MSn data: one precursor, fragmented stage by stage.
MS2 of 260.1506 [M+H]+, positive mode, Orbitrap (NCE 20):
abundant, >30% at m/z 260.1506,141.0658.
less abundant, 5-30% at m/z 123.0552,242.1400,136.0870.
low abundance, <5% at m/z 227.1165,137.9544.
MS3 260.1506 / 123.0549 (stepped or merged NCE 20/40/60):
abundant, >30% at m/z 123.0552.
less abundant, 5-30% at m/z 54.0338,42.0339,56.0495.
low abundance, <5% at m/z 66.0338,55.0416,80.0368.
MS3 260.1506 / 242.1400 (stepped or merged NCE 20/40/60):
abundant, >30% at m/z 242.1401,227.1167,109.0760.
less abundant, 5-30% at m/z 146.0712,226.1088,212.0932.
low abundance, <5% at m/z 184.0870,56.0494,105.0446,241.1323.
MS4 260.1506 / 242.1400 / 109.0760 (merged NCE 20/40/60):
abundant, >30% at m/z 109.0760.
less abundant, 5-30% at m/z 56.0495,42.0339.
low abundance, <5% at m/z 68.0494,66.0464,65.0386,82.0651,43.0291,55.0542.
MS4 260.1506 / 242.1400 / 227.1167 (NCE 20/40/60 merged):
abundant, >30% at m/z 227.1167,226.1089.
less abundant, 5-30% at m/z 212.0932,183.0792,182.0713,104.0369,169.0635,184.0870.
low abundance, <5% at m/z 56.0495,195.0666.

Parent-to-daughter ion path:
C13H18N5O+, minus C7H11N3 gives C6H7N2O+
C13H18N5O+, minus H2O gives C13H16N5+, minus C7H7N3 gives C6H9N2+
C13H18N5O+, minus H2O gives C13H16N5+, minus CH3 gives C12H13N5+
Question: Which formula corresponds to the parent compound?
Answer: C13H17N5O
Question: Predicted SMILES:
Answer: Cc1cc(C(=O)Nc2cccnc2N(C)C)nn1C
